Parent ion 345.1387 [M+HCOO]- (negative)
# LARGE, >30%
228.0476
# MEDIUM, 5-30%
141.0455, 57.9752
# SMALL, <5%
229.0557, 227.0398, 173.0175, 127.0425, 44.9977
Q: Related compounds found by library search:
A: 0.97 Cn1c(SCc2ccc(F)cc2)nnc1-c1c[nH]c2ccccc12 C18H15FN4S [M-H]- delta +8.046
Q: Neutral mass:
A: 300.1409
Q: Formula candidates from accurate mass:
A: C14H22FN2O2P (+0.7 ppm), C16H20N4S (-1.2 ppm), C17H26Cl2 (-2.2 ppm), C18H21ClN2 (+3.9 ppm), C13H26F2OS2 (+3.9 ppm); 13 CHNOPSFCl formulas within 5 ppm
Q: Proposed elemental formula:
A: C16H20N4S
Q: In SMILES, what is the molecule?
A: CC(C)CCSc1nnc(-c2c[nH]c3ccccc23)n1C
Q: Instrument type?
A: Orbitrap ID-X
Q: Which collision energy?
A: NCE 60%
